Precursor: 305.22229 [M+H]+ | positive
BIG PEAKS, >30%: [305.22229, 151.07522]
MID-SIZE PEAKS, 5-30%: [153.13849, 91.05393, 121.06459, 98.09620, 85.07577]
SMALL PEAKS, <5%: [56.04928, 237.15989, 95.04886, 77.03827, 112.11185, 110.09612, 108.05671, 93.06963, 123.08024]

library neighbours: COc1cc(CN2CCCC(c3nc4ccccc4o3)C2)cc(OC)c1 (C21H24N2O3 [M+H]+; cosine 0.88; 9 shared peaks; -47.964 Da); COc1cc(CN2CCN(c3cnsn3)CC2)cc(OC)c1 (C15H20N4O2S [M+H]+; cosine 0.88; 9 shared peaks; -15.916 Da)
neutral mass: 304.2151
formula: C18H28N2O2
fragments: 153.13849 C9H17N2+; 151.07522 C9H11O2+; 91.05393 C7H7+
smiles: COc1cc(CN2CCN(C3CCCC3)CC2)cc(OC)c1
instrument: Orbitrap ID-X
collision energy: merged NCE 20/45/60
